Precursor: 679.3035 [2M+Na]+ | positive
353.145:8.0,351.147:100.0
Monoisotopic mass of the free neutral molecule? 328.1569
What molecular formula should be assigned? C14H24N4O3S
MS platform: Bruker timsTOF Pro 2
Which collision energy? 20/40/60 eV combined
CCS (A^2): 243.2
